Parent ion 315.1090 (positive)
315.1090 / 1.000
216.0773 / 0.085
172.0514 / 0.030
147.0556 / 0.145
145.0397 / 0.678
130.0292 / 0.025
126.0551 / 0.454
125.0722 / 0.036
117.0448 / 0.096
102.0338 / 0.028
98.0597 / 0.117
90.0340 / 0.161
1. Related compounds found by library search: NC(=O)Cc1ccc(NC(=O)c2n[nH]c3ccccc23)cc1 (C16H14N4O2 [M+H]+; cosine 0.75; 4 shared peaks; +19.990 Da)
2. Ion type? [M+H]+
3. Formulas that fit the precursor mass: C15H14N4O4 (+0.7 ppm), C13H22ClF2O2P (+1.0 ppm), C7H15F5N4O4 (+1.2 ppm), C9H23N4O2PS2 (+5.5 ppm); 51 CHNOPSFCl formulas within 10 ppm
4. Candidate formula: C15H14N4O4
5. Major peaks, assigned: 216.0773 C11H10N3O2+, 147.0556 C8H7N2O+, 145.0397 C8H5N2O+, 126.0551 C6H8NO2+, 125.0722 C6H9N2O+, 117.0448 C7H5N2+, 98.0597 C5H8NO+
6. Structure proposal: O=C(NCCN1C(=O)CCC1=O)c1nc2ccccc2c(=O)[nH]1
7. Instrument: Bruker timsTOF Pro 2
8. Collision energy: stepped 20/40/60 eV
9. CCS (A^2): 171.6
